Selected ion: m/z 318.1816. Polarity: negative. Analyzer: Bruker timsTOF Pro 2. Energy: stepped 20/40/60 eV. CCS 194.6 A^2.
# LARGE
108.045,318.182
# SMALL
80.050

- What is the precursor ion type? [M-H]-
- Possible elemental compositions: C11H26N7O2P (+1.0 ppm), C12H25F4N3O2 (+1.8 ppm), C17H25N3O3 (-2.2 ppm), C10H25N9OS (-4.4 ppm); 15 CHNOPSFCl formulas within 10 ppm
- Best-fit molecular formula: C17H25N3O3
- What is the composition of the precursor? C17H24N3O3-
- MS2 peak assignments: 108.045 C6H6NO-
- Lost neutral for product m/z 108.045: C11H18N2O2
- Rings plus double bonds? 7
- In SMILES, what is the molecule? C1CN(C(=O)CC(C)C)CCC1NC(=O)c1cccc(=O)n1C
- Any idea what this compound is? 1-methyl-N-[1-(3-methylbutanoyl)piperidin-4-yl]-6-oxo-1,6-dihydropyridine-2-carboxamide
